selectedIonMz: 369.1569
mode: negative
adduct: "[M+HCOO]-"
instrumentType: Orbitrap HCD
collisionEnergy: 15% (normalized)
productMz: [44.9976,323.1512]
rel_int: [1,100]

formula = C18H20N4O2
fragments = 323.1512 C18H19N4O2-
smiles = O=C(Cn1ccc2ccccc21)Nc1cnn(C2CCOCC2)c1
